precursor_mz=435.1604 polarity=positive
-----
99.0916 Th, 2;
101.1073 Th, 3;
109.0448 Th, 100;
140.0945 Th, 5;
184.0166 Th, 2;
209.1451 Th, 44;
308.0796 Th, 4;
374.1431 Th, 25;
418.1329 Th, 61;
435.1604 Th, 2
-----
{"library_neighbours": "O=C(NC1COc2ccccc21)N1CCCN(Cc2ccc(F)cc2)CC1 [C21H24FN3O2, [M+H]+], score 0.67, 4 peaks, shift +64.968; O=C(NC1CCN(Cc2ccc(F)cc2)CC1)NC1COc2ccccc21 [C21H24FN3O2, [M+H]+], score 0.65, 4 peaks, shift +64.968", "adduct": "[M+H]+", "formula": "C21H24ClFN4O3", "fragments": "418.1329 C21H22ClFN3O3+, 374.1431 C20H22ClFN3O+, 308.0796 C14H15ClN3O3+, 209.1451 C12H18FN2+, 140.0945 C7H12N2O+, 109.0448 C7H6F+", "neutral_losses": "H3N (ammonia) to 418.1329", "class": "N-phenylureas", "smiles": "CC1CN(Cc2ccc(F)cc2)CCN1C(=O)COc1ccc(Cl)cc1NC(N)=O", "instrument": "Orbitrap ID-X", "collision_energy": "NCE 20"}
